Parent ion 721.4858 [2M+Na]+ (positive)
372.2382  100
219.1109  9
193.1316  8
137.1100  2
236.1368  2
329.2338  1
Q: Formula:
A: C18H31N5O2
Q: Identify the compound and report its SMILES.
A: CCn1nc(C)c(CNC(=O)NC(C)C(=O)N2CCCCC2C)c1C
Q: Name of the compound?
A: 3-[(1-ethyl-3,5-dimethyl-1H-pyrazol-4-yl)methyl]-1-[1-(2-methylpiperidin-1-yl)-1-oxopropan-2-yl]urea
Q: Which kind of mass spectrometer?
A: Bruker timsTOF Pro 2
Q: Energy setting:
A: 60 eV
Q: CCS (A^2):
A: 267.8
